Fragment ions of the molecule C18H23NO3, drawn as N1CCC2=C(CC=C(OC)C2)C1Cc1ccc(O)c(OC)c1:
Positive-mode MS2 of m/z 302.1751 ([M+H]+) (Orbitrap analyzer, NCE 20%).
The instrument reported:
285.1490: 100 [C18H21O3+]
273.1490: 97 [C17H21O3+]
151.0755: 85 [C9H11O2+]
302.1755: 74 [C18H24NO3+]
164.1072: 43 [C10H14NO+]
253.1226: 33 [C17H17O2+]
161.0962: 33 [C11H13O+]
135.0805: 31 [C9H11O+]
137.0598: 23 [C8H9O2+]
149.0962: 19 [C10H13O+]
225.1280: 13 [C16H17O+]
177.0913: 8 [C11H13O2+]
159.0805: 5 [C11H11O+]
163.0754: 5 [C10H11O2+]
